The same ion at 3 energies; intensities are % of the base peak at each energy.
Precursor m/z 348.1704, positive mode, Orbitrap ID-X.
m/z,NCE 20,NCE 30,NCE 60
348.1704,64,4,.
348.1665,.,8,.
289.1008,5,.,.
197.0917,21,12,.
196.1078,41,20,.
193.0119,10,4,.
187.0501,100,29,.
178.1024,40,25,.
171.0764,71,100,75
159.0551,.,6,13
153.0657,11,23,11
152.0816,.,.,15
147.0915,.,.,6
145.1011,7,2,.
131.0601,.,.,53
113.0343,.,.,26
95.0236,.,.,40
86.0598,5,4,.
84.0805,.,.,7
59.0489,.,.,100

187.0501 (C10H7N2O2+) is most intense at low collision energy but is overtaken by 59.0489 (C3H7O+) at high collision energy.
{"adduct": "[M+H]+", "fragments": "197.0917 C9H13N2O3+, 196.1078 C9H14N3O2+, 187.0501 C10H7N2O2+, 178.1024 C11H13FN+, 159.0551 C9H7N2O+, 153.0657 C7H9N2O2+, 152.0816 C7H10N3O+, 95.0236 C4H3N2O+", "formula": "C18H22FN3O3", "smiles": "COCCn1ccc(C(=O)N2CCOC(c3cccc(F)c3)C2C)n1"}
